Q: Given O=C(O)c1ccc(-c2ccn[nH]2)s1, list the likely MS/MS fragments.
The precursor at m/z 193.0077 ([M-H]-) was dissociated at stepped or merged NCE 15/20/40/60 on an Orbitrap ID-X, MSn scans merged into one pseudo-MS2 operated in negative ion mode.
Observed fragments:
56.9802 93
57.9754 3
63.0238 3
65.0143 5 C3HN2-
67.0300 5 C3H3N2-
80.9802 2 C4HS-
91.0300 30
94.9959 4 C5H3S-
115.0300 8
120.0037 4
121.0115 14
122.0068 5
149.0173 100 C7H5N2S-
193.0068 4 C8H5N2O2S-
